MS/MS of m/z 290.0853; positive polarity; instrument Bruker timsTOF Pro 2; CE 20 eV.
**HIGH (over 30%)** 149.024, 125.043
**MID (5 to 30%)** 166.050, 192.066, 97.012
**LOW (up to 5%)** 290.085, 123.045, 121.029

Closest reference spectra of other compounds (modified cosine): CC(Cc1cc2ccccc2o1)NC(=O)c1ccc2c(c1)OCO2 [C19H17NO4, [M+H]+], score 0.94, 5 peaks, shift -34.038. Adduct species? [M+H]+. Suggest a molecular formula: C15H15NO3S. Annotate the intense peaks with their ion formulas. 166.050 C8H8NO3+; 149.024 C8H5O3+; 125.043 C7H9S+. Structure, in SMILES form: CC(Cc1cccs1)NC(=O)c1ccc2c(c1)OCO2. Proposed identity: N-[1-(thiophen-2-yl)propan-2-yl]-1,3-dioxaindane-5-carboxamide.
